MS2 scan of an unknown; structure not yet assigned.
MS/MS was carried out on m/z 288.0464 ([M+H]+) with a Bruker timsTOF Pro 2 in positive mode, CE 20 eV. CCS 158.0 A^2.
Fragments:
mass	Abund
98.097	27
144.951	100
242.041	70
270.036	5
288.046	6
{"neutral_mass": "287.0383", "fragments": "242.041 C11H13ClNOS+; 144.951 C5H2ClOS+; 98.097 C6H12N+", "neutral_losses": "CH2O2 (formic acid (or H2O + CO)) to 242.041", "formula": "C12H14ClNO3S", "rdbe": "6", "smiles": "CC1CCCN(C(=O)c2ccc(Cl)s2)C1C(=O)O"}
